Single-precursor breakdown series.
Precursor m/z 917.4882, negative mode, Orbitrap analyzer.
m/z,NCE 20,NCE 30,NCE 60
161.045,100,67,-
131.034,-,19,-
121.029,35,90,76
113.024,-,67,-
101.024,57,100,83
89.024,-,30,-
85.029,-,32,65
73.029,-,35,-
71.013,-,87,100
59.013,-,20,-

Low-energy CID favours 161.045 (C6H9O5-), whereas high-energy CID favours 71.013 (C3H3O2-).
Adduct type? [M+HCOO]-. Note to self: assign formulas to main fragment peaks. 161.045 C6H9O5-; 131.034 C5H7O4-; 121.029 C7H5O2-; 113.024 C5H5O3-; 101.024 C4H5O3-; 89.024 C3H5O3-; 85.029 C4H5O2-; 73.029 C3H5O2-. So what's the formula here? C48H72O14. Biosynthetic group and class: Terpenoids / Triterpenoids. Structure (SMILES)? CC1(C)CC(OC(=O)c2ccccc2)C2(CO)C(O)CC3(C)C(=CCC4C5(C)CCC(OC6OCC(O)C(OC7OC(CO)C(O)C(O)C7O)C6O)C(C)(C)C5CCC43C)C2C1. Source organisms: Glochidion eriocarpum.
